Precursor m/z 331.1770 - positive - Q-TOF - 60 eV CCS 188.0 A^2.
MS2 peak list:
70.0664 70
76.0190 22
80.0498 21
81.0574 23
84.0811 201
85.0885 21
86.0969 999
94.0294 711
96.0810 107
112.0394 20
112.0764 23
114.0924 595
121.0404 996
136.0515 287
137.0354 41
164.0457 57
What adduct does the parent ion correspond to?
[M+H]+
What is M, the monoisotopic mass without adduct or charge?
330.1692
Precursor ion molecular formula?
C17H23N4O3+
Q: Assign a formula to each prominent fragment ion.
136.0515 C6H6N3O+; 121.0404 C6H5N2O+; 114.0924 C6H12NO+; 94.0294 C5H4NO+; 86.0969 C5H12N+
Interpret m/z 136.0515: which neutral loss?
C11H17NO2
What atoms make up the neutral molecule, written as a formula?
C17H22N4O3
Degrees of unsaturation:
9
Deduced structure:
CC1CN(C)CC(c2nc(-c3cc(OC4CCC4)ccn3)no2)O1
